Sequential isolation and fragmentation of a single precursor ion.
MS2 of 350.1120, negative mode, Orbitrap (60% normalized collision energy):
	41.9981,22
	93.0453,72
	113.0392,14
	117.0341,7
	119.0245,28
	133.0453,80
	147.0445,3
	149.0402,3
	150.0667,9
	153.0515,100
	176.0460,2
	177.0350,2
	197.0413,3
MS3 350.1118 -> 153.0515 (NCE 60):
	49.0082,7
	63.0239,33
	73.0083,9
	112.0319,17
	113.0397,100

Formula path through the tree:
C17H15F3N3O2- -(C8H8FN3O2)-> C9H7F2-
{"adduct": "[M-H]-", "formula": "C17H16F3N3O2", "smiles": "CNC(=O)c1ccc(NC(=O)C(C)c2ccc(C(F)(F)F)cc2)nc1"}
